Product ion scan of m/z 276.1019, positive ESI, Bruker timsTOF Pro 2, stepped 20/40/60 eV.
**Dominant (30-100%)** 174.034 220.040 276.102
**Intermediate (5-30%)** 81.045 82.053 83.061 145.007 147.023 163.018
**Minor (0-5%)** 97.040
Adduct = [M+H]+
Neutral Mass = 275.0940
Formula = C10H17N3O4S
Groups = carboxylic acid; sulfonamide; pyrazole
Smiles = c1cc(S(=O)(=O)N(CC(=O)O)C(C)CC)n(C)n1
